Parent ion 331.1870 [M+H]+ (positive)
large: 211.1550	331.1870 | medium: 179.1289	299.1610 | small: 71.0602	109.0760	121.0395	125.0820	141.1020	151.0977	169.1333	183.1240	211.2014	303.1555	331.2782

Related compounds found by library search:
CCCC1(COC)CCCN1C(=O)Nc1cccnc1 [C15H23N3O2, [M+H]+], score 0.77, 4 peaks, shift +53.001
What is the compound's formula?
C16H22N6O2
Main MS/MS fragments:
299.1610 C15H19N6O+, 211.1550 C10H19N4O+, 179.1289 C9H15N4+
Which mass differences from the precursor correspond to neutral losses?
CH4O (methanol) to 299.1610
Structural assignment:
CCn1c(C(=O)Nc2ccccn2)nnc1N1CCC(OC)CC1
Which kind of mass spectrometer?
Orbitrap ID-X
Energy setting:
NCE 20%
